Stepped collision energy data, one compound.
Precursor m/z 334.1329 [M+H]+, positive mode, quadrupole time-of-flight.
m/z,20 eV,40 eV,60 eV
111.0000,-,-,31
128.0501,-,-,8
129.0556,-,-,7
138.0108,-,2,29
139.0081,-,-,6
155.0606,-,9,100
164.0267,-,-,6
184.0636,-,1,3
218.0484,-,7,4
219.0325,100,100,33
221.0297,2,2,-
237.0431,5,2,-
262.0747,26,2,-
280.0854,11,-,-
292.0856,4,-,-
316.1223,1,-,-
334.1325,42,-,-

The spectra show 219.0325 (C11H8ClN2O+) as the strongest signal at low energy, with 155.0606 (C10H7N2+) taking its place at high energy.
Q: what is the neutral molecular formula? C17H20ClN3O2. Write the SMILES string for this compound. Cc1cn(-c2ccccc2Cl)nc1C(=O)N1CCOCCC1C.
